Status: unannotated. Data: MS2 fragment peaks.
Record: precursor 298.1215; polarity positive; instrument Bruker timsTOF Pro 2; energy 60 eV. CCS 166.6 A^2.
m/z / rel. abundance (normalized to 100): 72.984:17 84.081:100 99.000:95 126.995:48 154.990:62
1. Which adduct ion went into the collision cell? [M+H]+
2. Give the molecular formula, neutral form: C15H20ClNO3
3. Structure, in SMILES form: O(CCC)C1CCCN(C(=O)c2cc(Cl)ccc2O)C1
4. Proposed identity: 4-chloro-2-(3-propoxypiperidine-1-carbonyl)phenol
